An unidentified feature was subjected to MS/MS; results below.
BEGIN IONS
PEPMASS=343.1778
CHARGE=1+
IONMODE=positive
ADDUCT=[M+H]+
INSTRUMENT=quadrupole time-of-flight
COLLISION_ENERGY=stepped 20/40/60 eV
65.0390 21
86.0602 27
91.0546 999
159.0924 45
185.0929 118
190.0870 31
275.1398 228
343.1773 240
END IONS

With [M+H]+ as the ion type, we get M = 343.1778 - 1.0073 = 342.1705.
Formula: C18H22N4O3, +3.9 ppm, RDBE 10 (one of 46 candidates at 10 ppm).
Assigned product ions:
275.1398 C15H19N2O3+, loss of C3H4N2
190.0870 C11H12NO2+, loss of C7H11N3O
185.0929 C8H13N2O3+, loss of C10H10N2
159.0924 C10H11N2+, loss of C8H12N2O3
91.0546 C7H7+, loss of C11H16N4O3; benzyl/tropylium
Product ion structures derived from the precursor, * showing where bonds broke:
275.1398 *CC(C)NC(=O)C1COCC(=O)N1Cc1ccccc1
190.0870 *C1COCC(=O)N1Cc1ccccc1
91.0546 *Cc1ccccc1
The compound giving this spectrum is 4-benzyl-5-oxo-N-[1-(1H-pyrazol-1-yl)propan-2-yl]morpholine-3-carboxamide, C18H22N4O3, SMILES CC(Cn1cccn1)NC(=O)C1COCC(=O)N1Cc1ccccc1.
